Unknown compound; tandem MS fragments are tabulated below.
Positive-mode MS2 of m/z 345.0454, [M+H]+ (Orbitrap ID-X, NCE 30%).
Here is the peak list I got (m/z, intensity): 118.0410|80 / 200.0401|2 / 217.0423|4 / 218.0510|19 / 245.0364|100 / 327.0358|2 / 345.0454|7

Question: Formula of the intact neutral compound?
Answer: C17H13ClN2O2S
Question: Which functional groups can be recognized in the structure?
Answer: amide; benzene ring; thiazole; aryl chloride
Question: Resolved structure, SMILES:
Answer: O=C(Nc1nccs1)c1ccc(COc2ccc(Cl)cc2)cc1
